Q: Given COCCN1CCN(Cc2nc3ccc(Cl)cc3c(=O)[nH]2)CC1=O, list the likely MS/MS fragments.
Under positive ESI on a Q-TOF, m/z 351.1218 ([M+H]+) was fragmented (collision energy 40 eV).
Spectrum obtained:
**tall (> 30 %)** 143.119 236.059
**medium (5–30 %)** 111.092 171.114 125.071 98.084 102.092 100.076 193.017 139.087
**short (≤ 5 %)** 248.059 274.061 97.077 222.043 181.017 234.043 85.076
